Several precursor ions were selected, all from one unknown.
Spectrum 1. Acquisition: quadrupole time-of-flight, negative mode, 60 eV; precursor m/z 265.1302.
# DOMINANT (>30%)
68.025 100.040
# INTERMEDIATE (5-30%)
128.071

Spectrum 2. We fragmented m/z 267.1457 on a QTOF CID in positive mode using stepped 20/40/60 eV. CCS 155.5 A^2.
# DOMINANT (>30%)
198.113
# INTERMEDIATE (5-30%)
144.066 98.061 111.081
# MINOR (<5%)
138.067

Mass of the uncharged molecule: 266.1375 from 265.1302 as [M-H]-, 266.1384 from 267.1457 as [M+H]+.
FORMULA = C12H18N4O3
FRAGMENTS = from the [M-H]- precursor, 128.071 C6H10NO2-; 100.040 C4H6NO2-; 68.025 C2H2N3-
SMILES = O=C(O)CN(C(=O)CCCn1cncn1)C1CCC1
